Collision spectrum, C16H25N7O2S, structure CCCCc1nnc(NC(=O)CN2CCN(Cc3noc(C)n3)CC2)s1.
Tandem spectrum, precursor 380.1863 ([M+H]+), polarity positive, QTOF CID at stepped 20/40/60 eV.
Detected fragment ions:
195.125: 100 "C9H15N4O+", 111.092: 70 "C6H11N2+", 380.187: 59 "C16H26N7O2S+", 98.084: 45 "C5H10N2+", 296.154: 15 "C13H22N5OS+", 83.062: 11 "C4H7N2+", 153.114: 9 "C7H13N4+", 82.066: 9 "C5H8N+", 177.114: 4 "C9H13N4+", 158.075: 4 "C6H12N3S+", 97.076: 4 "C5H9N2+", 96.069: 3 "C5H8N2+", 152.082: 3 "C7H10N3O+", 223.119: 3 "C10H15N4O2+", 110.074: 2, 70.066: 2 "C4H8N+"
